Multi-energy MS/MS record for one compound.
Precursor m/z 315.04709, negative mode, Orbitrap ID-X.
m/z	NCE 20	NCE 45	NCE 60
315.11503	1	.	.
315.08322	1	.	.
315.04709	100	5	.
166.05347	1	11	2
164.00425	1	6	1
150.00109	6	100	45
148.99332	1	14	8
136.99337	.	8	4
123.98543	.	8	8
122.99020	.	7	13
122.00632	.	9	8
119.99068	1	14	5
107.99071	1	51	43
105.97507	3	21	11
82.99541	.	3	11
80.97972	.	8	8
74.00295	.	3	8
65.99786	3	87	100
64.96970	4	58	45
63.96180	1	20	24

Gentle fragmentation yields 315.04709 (C12H15N2O4S2-) as the main ion, while stronger fragmentation makes 65.99786 (C3NO-) the main ion.
Note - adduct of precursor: [M-H]-. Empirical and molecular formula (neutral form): C12H16N2O4S2. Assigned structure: CCOCCCNS(=O)(=O)c1cc(-c2ccno2)cs1.
